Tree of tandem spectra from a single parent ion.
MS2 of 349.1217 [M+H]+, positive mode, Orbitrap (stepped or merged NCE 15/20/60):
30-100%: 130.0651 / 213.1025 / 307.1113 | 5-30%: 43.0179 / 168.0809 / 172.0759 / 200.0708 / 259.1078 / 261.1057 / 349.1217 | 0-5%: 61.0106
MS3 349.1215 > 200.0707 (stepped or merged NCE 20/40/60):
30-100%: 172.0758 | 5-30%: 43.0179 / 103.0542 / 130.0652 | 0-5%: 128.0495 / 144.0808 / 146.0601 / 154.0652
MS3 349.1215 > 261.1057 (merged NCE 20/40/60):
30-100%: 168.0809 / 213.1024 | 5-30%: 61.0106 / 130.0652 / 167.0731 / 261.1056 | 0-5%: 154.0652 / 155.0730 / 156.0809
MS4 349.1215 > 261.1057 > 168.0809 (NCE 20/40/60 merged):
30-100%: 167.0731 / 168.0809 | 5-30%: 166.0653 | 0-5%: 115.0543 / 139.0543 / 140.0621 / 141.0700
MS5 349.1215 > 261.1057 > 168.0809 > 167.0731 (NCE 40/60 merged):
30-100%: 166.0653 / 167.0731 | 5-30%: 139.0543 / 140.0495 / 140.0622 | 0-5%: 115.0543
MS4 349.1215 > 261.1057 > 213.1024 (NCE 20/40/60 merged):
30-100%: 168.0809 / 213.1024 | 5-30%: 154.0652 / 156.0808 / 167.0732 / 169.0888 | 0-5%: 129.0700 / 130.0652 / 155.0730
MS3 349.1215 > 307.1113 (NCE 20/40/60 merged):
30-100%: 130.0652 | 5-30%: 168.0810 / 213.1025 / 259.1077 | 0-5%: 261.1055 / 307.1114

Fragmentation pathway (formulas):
C17H21N2O4S+ -(C5H11NO2S)-> C12H10NO2+
C17H21N2O4S+ -(C3H4O3)-> C14H17N2OS+ -(CH4S)-> C13H13N2O+
C17H21N2O4S+ -(C2H2O)-> C15H19N2O3S+
- Which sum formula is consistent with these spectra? C17H20N2O4S
- Name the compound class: Carboxylic acids and derivatives / Amino acids, peptides, and analogues
- Molecular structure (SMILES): CSCCC(NC(=O)Cn1cc(C(C)=O)c2ccccc21)C(=O)O
- Annotated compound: EiM08-11071
